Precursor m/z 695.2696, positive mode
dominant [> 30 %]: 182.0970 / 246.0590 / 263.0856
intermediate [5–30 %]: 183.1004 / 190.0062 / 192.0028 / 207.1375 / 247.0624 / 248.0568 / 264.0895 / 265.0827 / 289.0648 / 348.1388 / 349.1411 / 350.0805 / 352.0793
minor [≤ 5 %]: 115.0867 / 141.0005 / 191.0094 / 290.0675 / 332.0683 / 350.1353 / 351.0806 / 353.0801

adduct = [2M+H]+
neutral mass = 347.1304
formula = C17H21N3O3S
fragments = 246.0590 C13H12NO2S+
groups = aniline nitrogen; sulfonamide; urea; benzene ring
smiles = CCCNC(=O)NCc1ccccc1NS(=O)(=O)c1ccccc1
instrument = Bruker timsTOF Pro 2
collision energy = 40 eV
ccs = 255.2
